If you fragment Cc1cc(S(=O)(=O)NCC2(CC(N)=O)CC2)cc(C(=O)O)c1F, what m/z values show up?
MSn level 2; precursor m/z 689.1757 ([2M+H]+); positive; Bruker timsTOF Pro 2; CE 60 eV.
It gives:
Peak, mass/charge, rel. int., ion
1, 216.9970, 999, C8H6FO4S+
2, 153.0349, 725, C8H6FO2+
3, 112.0760, 712, C6H10NO+
4, 328.0652, 267, C14H15FNO5S+
5, 69.0706, 85, C5H9+
6, 70.0655, 74, C4H8N+
7, 152.0508, 71, 
8, 216.0131, 54, C8H7FNO3S+
9, 110.0603, 53, C6H8NO+
10, 95.0498, 51, 
